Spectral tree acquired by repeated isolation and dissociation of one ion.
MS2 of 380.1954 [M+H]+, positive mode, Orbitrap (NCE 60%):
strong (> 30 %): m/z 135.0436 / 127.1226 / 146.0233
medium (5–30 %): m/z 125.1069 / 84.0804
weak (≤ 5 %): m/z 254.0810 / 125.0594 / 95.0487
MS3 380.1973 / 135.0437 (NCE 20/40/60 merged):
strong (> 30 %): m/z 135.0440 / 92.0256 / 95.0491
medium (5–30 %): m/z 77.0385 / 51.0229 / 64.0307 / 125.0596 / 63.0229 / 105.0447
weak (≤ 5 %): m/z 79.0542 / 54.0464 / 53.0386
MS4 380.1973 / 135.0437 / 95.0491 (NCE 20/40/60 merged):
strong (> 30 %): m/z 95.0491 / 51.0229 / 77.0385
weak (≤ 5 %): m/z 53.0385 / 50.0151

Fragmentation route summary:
C22H26N3O3+, minus C14H19N3O gives C8H7O2+, minus C2O gives C6H7O+
FORMULA: C22H25N3O3
SMILES: COc1ccc(C(=O)Nc2ccccc2C(=O)N2CCN3CCCC3C2)cc1
